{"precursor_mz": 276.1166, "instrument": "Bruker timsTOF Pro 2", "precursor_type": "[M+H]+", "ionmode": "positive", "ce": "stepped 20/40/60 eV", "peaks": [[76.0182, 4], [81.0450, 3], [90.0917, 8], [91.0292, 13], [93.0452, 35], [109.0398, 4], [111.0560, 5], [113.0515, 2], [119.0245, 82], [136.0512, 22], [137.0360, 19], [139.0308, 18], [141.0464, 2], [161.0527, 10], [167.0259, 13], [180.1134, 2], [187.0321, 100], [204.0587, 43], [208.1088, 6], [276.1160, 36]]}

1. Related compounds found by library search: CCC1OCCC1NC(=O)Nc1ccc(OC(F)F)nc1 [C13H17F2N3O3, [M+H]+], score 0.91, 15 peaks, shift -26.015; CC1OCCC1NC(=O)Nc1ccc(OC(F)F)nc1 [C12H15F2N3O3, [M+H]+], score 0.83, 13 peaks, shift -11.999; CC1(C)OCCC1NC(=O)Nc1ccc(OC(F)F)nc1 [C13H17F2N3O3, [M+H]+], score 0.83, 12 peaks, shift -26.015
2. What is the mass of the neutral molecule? 275.1081
3. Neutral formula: C11H15F2N3O3
4. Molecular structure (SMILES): CC(C)(CO)NC(=O)Nc1ccc(OC(F)F)nc1
